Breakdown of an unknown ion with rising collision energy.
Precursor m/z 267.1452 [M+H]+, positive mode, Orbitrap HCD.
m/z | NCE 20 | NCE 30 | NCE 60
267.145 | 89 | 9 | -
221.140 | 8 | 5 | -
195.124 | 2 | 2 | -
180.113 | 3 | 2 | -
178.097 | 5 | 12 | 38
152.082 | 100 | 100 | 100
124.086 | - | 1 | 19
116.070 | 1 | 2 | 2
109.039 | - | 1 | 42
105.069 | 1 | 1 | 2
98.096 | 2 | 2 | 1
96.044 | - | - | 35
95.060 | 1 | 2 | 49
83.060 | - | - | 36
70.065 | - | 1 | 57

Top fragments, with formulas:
178.097 C9H12N3O+; 152.082 C7H10N3O+; 124.086 C6H10N3+; 109.039 C5H5N2O+; 96.044 C5H6NO+; 95.060 C5H7N2+; 83.060 C4H7N2+; 70.065 C4H8N+
Formula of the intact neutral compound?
C12H18N4O3
What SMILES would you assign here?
COc1ccnc(N2CCN(C(C)C(=O)O)CC2)n1
